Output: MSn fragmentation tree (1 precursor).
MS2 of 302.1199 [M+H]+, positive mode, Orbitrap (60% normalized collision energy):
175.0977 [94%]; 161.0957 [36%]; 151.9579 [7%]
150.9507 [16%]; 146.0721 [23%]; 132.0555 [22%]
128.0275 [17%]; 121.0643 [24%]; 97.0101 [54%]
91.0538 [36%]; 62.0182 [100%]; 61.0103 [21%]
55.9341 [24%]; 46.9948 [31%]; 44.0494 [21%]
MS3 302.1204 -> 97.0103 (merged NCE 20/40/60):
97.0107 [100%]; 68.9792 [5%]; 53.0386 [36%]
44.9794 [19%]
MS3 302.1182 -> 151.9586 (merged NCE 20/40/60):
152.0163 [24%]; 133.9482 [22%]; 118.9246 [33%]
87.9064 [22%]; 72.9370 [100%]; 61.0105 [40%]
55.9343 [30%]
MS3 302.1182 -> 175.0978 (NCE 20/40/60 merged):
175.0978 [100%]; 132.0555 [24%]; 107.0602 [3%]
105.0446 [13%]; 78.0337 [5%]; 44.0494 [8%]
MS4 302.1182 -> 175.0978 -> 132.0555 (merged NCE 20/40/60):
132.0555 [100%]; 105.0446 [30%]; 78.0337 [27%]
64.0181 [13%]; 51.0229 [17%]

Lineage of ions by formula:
C17H20NO2S+ -(C12H15NO2)-> C5H5S+
C17H20NO2S+ -(C6H7OS)-> C11H13NO+
1. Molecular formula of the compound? C17H19NO2S
2. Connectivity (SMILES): c1ccsc1CC(=O)N1CCC(c2ccc(OC)cc2)C1
